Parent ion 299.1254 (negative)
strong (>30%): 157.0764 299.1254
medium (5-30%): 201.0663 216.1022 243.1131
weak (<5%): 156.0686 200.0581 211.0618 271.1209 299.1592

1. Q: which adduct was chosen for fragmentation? [M-H]-
2. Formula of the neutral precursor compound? C14H16N6O2
3. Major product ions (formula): 216.1022 C13H14NO2-, 211.0618 C11H7N4O-, 157.0764 C10H9N2-
4. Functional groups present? ester, pyridine
5. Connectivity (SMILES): C(=O)(OC(C)C)C1=C(C)Nc2nnnn2C1c1cccnc1
6. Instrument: Orbitrap ID-X
7. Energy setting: NCE 20%
